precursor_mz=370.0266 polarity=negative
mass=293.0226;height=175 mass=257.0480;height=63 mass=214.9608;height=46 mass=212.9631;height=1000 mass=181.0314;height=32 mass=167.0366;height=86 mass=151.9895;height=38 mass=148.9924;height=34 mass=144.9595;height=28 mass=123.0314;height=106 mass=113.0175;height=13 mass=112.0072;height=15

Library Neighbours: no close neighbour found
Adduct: [M-H]-
Neutral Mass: 371.0341
Formula: C17H11Cl2N5O
Fragments: 293.0226 C15H6ClN4O-; 167.0366 C9H3N4-; 151.9895 C7H3ClNO-; 123.0314 C4H3N4O-
Groups: amide, nitrile, benzene ring, aryl chloride
Smiles: Cc1nc(NC(=O)c2ccc(Cl)cc2Cl)n(-c2ccc(C#N)cc2)n1
Name: 2,4-dichloro-N-[1-(4-cyanophenyl)-3-methyl-1H-1,2,4-triazol-5-yl]benzamide
Instrument: Bruker timsTOF Pro 2
Collision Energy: 60 eV
Ccs: 184.8
